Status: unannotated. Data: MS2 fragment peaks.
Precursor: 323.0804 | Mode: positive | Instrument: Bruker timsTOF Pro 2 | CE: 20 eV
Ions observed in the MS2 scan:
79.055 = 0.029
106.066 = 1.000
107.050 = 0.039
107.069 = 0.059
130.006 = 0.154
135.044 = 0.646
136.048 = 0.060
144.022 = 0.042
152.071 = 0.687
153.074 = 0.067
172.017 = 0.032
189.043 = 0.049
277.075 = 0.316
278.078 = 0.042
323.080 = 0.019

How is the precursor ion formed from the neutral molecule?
[M+H]+
Candidate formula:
C15H15ClN2O4
Structure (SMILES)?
O=C(O)C(NC(=O)CCc1c(C)noc1Cl)c1ccccc1
